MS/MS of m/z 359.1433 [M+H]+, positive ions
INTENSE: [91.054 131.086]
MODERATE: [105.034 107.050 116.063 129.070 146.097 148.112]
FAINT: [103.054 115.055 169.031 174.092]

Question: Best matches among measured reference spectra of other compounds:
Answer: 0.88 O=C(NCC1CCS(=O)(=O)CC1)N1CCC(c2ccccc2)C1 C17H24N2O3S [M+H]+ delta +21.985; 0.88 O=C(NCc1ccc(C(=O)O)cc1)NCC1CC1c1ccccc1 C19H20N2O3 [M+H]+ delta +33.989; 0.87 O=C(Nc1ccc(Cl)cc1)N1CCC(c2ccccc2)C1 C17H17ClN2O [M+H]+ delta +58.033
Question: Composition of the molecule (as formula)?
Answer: C19H22N2O3S
Question: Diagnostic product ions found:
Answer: 91.054 = benzyl/tropylium
Question: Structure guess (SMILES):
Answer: CS(=O)(=O)c1ccc(CNC(=O)N2CCC(c3ccccc3)C2)cc1
Question: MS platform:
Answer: Bruker timsTOF Pro 2
Question: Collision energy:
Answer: 40 eV
Question: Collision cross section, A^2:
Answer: 194.8
